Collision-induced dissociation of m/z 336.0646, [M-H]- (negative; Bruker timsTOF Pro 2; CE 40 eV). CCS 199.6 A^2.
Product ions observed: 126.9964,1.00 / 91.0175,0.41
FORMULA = C16H16ClNO5
GROUPS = carboxylic acid; amide; benzene ring; furan; aryl chloride
NAME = 5-{[2-(3-chlorophenoxy)propyl]carbamoyl}-4-methylfuran-2-carboxylic acid
SMILES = Cc1cc(C(=O)O)oc1C(=O)NCC(C)Oc1cccc(Cl)c1
